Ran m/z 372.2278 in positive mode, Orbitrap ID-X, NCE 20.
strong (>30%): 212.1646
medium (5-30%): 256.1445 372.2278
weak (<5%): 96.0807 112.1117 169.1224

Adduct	[M+H]+
Candidate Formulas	C18H33ClF3NO (+0.7 ppm), C21H29N3O3 (-1.0 ppm), C14H29N9OS (-2.8 ppm); 20 CHNOPSFCl formulas within 5 ppm
Formula	C21H29N3O3
Fragments	256.1445 C15H18N3O+, 212.1646 C12H22NO2+, 96.0807 C6H10N+
Groups	tertiary amine; benzene ring; piperidine
Smiles	Cc1ccc(-c2nnc(CN3CCC(OCC4CCCCO4)CC3)o2)cc1
